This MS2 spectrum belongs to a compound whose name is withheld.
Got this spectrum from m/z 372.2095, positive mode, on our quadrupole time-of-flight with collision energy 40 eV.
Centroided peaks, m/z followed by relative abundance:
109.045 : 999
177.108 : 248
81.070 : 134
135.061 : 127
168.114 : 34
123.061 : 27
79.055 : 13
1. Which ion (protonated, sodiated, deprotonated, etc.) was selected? [M+H]+
2. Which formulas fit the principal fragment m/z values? 177.108 C12H14F+; 109.045 C7H6F+; 81.070 C6H9+
3. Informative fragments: 109.045 = fluorobenzyl
4. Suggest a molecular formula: C21H26FN3O2
5. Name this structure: 1-[1-(3-fluorophenyl)cyclohexanecarbonyl]-4-(3-methyl-1,2,4-oxadiazol-5-yl)piperidine
6. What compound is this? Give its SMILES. C1CN(C(=O)C2(c3cccc(F)c3)CCCCC2)CCC1c1nc(C)no1
